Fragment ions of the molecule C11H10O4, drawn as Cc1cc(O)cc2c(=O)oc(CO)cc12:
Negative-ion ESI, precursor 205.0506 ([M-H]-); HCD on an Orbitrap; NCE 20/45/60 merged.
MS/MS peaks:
> 30 %	205.050 [C11H9O4-]
5–30 %	105.034 / 131.050 [C9H7O-] / 159.045 [C10H7O2-] / 175.040 [C10H7O3-]
≤ 5 %	41.003 / 123.045 / 130.042 [C9H6O-] / 149.024 / 162.032 [C9H6O3-] / 187.040 [C11H7O3-] / 188.048 [C11H8O3-]
